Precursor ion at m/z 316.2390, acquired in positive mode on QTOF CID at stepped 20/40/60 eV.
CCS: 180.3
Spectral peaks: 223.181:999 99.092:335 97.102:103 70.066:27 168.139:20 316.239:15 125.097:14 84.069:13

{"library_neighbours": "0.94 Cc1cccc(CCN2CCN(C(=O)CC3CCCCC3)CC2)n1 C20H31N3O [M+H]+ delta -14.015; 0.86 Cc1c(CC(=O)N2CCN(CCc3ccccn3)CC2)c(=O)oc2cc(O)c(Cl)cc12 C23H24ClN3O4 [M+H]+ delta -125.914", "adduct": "[M+H]+", "formula": "C19H29N3O", "smiles": "O=C(CC1CCCCC1)N1CCN(CCc2ccncc2)CC1"}
